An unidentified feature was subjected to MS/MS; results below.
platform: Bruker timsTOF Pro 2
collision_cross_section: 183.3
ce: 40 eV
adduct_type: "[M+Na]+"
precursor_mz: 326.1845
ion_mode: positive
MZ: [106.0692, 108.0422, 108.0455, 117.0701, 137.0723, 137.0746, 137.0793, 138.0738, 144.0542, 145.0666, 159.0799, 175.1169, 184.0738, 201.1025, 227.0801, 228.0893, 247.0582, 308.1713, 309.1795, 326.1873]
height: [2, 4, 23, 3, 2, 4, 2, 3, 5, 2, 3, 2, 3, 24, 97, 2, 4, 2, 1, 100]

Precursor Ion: C17H25N3NaO2+
Formula: C17H25N3O2
Rdbe: 7
Smiles: c1(C(C)NC(=O)NC2CCCCC2)cccc(NC(C)=O)c1
